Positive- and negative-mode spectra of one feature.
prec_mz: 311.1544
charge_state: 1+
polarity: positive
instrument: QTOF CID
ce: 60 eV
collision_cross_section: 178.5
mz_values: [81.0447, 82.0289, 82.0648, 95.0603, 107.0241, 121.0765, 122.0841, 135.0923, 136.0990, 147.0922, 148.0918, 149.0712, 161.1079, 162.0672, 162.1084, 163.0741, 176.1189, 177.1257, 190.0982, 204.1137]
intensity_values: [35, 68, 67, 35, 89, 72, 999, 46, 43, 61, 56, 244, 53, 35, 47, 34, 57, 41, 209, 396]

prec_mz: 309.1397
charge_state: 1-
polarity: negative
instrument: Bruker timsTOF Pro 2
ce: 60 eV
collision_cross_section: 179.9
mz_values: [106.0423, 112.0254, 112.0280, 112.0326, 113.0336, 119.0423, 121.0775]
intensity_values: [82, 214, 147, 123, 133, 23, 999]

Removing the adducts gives 310.1471 from 311.1544 as [M+H]+; 310.1470 from 309.1397 as [M-H]-.
FORMULA: C14H22N4O2S
FRAGMENTS: from the [M-H]- precursor, 121.0775 C7H9N2-; 112.0280 C4H4N2O2-; 106.0423 C5H4N3-
SMILES: CNC(=O)C(CCSC)NC(=O)c1cnc2n1CCCC2
